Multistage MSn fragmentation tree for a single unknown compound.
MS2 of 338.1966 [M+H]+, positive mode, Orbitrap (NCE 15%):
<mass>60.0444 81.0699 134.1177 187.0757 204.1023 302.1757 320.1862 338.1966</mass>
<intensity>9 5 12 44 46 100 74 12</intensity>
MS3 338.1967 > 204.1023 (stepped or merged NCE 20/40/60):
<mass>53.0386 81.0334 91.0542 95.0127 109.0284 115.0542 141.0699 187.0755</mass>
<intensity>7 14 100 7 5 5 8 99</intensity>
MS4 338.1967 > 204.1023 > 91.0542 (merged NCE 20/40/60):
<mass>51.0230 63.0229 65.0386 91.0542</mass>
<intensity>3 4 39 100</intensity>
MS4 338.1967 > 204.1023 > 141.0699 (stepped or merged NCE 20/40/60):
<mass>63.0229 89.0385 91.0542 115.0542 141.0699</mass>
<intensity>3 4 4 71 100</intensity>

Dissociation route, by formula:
C18H28NO5+ -(C6H14O3)-> C12H14NO2+ -(C5H7NO2)-> C7H7+
C18H28NO5+ -(C6H14O3)-> C12H14NO2+ -(CH5NO2)-> C11H9+
Q: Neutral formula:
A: C18H27NO5
Q: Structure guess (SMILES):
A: CC(C)(O)CC(CO)NC(=O)CC(O)CC(=O)Cc1ccccc1
